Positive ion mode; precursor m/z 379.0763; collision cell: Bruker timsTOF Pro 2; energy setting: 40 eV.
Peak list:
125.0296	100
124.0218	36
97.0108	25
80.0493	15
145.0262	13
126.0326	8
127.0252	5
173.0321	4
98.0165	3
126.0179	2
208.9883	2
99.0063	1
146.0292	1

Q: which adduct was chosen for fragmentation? [M+H]+
Elemental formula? C15H17F3N2O2S2
2D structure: CN(C)C(CNS(=O)(=O)c1ccc(C(F)(F)F)cc1)c1cccs1
